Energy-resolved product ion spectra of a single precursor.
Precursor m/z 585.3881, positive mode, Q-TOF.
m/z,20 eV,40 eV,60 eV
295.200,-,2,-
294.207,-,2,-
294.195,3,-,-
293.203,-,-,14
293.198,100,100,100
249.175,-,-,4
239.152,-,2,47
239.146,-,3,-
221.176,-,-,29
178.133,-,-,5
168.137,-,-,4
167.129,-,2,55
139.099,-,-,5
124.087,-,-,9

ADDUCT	[2M+H]+
FRAGMENTS	293.198 C15H25N4O2+; 239.152 C11H19N4O2+; 221.176 C12H21N4+; 167.129 C8H15N4+
FORMULA	C15H24N4O2
SMILES	CC(OCC1CC1)C(=O)N1CCn2c(nnc2C(C)C)C1
NAME	2-(cyclopropylmethoxy)-1-[3-(propan-2-yl)-5H,6H,7H,8H-[1,2,4]triazolo[4,3-a]pyrazin-7-yl]propan-1-one
